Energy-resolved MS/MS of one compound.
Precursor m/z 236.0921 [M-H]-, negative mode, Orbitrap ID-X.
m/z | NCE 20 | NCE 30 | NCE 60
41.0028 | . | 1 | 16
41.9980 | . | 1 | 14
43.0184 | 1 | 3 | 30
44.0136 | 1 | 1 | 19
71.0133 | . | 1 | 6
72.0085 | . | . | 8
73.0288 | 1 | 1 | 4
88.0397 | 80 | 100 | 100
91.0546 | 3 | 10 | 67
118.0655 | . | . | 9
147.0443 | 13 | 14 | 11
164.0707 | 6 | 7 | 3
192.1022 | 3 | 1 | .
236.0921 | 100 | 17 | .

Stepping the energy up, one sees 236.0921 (C12H14NO4-) lose its lead to 88.0397 (C3H6NO2-).
Q: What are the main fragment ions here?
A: 147.0443 C9H7O2-, 91.0546 C7H7-, 88.0397 C3H6NO2-, 44.0136 CH2NO-, 43.0184 C2H3O-, 41.9980 CNO-, 41.0028 C2HO-
Q: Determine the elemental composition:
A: C12H15NO4
Q: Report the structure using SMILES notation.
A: CC(O)C(=O)NC(Cc1ccccc1)C(=O)O
Q: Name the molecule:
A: N-lactoyl-phenylalanine
Q: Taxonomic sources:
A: Mus musculus, Homo sapiens, Equus ferus and 1 more
